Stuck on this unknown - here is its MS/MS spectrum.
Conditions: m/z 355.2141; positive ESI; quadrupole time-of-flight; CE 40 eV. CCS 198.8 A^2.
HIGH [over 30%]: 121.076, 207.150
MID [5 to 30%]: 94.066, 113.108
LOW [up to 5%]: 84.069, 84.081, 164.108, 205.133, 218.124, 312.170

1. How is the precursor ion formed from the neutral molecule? [M+H]+
2. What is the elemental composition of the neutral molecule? C20H26N4O2
3. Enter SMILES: O=C(C1CCc2[nH]ncc2C1)N1CCN(CCOc2ccccc2)CC1
